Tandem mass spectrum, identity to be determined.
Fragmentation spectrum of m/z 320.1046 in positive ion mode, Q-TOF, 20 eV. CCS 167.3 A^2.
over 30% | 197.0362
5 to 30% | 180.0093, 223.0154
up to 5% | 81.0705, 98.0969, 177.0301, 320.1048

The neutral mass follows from [M+H]+ as 320.1046 - 1.0073 = 319.0973 Da.
Elemental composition C13H16F3N3OS (+2.2 ppm, RDBE 6), picked from 61 formulas within 10 ppm.
So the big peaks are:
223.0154 C7H6F3N2OS+, loss of C6H11N
197.0362 C6H8F3N2S+, loss of C7H9NO
180.0093 C6H5F3NS+, loss of C7H12N2O
Bond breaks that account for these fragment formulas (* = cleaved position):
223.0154 *C(=O)NC(c1nc(C)cs1)C(F)(F)F
197.0362 *NC(c1nc(C)cs1)C(F)(F)F
180.0093 *C(c1nc(C)cs1)C(F)(F)F
Identity: 3-{bicyclo[3.1.0]hexan-3-yl}-1-[2,2,2-trifluoro-1-(4-methyl-1,3-thiazol-2-yl)ethyl]urea, C13H16F3N3OS, structure Cc1csc(C(NC(=O)NC2CC3CC3C2)C(F)(F)F)n1.
